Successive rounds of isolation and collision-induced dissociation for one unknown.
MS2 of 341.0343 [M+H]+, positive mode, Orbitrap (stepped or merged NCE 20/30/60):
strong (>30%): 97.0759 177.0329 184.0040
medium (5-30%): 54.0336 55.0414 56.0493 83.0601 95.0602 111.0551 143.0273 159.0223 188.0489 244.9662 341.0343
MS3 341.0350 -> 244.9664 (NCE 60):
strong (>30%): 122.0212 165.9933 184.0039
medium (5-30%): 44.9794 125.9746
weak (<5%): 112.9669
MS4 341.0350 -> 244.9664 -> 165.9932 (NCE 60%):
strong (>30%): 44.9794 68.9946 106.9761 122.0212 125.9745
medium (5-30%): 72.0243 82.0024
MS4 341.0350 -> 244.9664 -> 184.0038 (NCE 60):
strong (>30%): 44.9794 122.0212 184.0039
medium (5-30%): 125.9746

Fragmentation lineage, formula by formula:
C10H12F3N4O2S2+ -(C5H8N2)-> C5H4F3N2O2S2+ -(HNO2S)-> C5H3F3NS+
1. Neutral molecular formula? C10H11F3N4O2S2
2. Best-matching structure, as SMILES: Cc1cnn(C)c1S(=O)(=O)NCc1nc(C(F)(F)F)cs1
